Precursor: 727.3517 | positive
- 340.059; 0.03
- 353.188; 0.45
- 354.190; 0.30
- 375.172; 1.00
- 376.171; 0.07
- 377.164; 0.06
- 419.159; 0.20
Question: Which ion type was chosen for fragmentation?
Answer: [2M+Na]+
Question: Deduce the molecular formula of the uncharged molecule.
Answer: C18H28N2O3S
Question: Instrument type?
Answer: Bruker timsTOF Pro 2
Question: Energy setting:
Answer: 20 eV
Question: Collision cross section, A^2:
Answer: 250.5
